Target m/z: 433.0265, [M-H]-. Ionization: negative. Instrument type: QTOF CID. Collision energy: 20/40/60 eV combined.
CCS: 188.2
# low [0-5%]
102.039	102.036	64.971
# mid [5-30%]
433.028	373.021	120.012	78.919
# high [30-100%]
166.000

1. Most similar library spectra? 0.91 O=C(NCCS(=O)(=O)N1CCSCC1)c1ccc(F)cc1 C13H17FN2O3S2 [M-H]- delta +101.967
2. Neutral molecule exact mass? 434.0333
3. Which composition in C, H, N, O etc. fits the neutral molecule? C16H23BrN2O3S2
4. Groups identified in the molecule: amide; sulfonamide; thioether; benzene ring; aryl bromide
5. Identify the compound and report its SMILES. CC(C)(C(=O)NCCS(=O)(=O)N1CCSCC1)c1cccc(Br)c1
